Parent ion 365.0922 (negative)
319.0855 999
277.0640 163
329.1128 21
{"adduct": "[M+HCOO]-", "formula": "C14H16N4O3S", "precursor_ion": "C15H17N4O5S-", "neutral_losses": "CH2O2 (formic acid from the adduct) to 319.0855", "rdbe": "9", "class": "Pyrroles / Substituted pyrroles", "smiles": "Cc1cc(-n2cccc2)c(S(C)(=O)=O)cc1C(=O)N=C(N)N", "name": "Eniporide", "instrument": "Orbitrap ID-X", "collision_energy": "NCE 15"}
